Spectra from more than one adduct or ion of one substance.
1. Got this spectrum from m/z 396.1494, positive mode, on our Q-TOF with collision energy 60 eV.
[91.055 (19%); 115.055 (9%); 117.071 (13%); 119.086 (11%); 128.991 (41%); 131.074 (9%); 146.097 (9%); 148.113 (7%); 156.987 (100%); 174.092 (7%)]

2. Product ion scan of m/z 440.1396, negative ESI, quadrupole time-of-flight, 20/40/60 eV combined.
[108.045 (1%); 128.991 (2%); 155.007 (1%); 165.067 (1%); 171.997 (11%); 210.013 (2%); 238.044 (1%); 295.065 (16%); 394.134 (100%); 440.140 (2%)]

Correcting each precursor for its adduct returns 395.1421 from 396.1494 as [M+H]+; 395.1414 from 440.1396 as [M+HCOO]-.
formula	C19H23ClFN3O3
fragments	from the [M+H]+ precursor, 156.987 C7H3ClFO+; 128.991 C6H3ClF+
smiles	CNC(=O)C12CC(CNC(=O)c3cc(F)cc(Cl)c3)(C1)OC21CCNCC1
